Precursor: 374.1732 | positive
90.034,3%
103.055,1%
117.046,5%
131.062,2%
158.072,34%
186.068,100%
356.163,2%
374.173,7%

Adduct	[M+H]+
Candidate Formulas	C17H28FN3OS2 (+0.4 ppm), C20H19N7O (+2.2 ppm), C14H32NO6PS (-7.7 ppm), C14H24ClN7O3 (+8.1 ppm), C14H23F4N3O4 (+9.3 ppm); 72 CHNOPSFCl formulas within 10 ppm
Formula	C20H19N7O
Fragments	186.068 C10H8N3O+; 158.072 C9H8N3+; 90.034 C6H4N+
Groups	amide, benzene ring
Smiles	CCc1n[nH]c(-c2ccccc2NC(=O)c2ccc(-c3nnc(C)[nH]3)cc2)n1
Name	N-[2-(3-ethyl-1H-1,2,4-triazol-5-yl)phenyl]-4-(5-methyl-4H-1,2,4-triazol-3-yl)benzamide
Instrument	Bruker timsTOF Pro 2
Collision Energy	stepped 20/40/60 eV
Ccs	197.8
